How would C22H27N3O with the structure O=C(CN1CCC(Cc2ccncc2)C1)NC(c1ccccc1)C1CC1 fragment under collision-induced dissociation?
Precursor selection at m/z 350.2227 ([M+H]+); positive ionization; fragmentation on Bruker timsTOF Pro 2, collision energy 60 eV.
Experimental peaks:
strong (>30%): 91.0546
medium (5-30%): 115.0546 116.0625 129.0702 130.0675 131.0857
Ion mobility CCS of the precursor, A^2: 180.6
